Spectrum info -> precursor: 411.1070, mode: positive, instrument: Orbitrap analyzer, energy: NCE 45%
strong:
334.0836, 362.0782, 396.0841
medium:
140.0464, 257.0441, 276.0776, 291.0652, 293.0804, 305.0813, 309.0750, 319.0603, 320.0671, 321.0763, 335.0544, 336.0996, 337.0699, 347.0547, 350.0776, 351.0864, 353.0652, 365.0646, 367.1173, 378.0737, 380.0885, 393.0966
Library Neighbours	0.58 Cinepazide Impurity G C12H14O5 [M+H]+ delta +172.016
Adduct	[M+H]+
Formula	C22H18O8
Fragments	396.0841 C21H16O8+, 362.0782 C21H14O6+, 353.0652 C19H13O7+, 334.0836 C20H14O5+, 319.0603 C19H11O5+
Rdbe	14
Class	Lignans, neolignans and related compounds > Arylnaphthalene lignans
Np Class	Shikimates and Phenylpropanoids; Lignans; Arylnaphthalene and aryltetralin lignans
Smiles	COc1cc(-c2c3c(c(O)c4cc5c(cc24)OCO5)COC3=O)cc(OC)c1OC
Name	Dehydropodophyllotoxin
